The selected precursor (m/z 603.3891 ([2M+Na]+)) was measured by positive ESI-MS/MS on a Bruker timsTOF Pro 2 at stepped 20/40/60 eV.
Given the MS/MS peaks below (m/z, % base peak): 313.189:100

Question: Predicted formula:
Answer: C17H26N2O2
Question: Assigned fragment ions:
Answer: 313.189 C17H26N2NaO2+
